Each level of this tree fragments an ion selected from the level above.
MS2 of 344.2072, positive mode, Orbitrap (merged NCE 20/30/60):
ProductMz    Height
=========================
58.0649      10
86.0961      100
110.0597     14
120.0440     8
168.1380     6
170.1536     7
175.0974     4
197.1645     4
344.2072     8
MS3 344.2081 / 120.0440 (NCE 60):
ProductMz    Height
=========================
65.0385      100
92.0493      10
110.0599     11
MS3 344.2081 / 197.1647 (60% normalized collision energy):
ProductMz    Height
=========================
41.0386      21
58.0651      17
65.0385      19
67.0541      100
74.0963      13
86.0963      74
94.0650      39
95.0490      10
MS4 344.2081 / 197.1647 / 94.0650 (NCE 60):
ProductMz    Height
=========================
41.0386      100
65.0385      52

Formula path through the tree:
C18H26N5O2+, minus C11H20N4O gives C7H6NO+
C18H26N5O2+, minus C7H5N3O gives C11H21N2O+, minus C5H13NO gives C6H8N+
Question: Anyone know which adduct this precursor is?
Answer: [M+H]+
Question: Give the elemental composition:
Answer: C18H25N5O2
Question: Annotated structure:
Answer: c12ccccn1nnc2C(=O)N1CC2COCC2(CN(CC)CC)C1
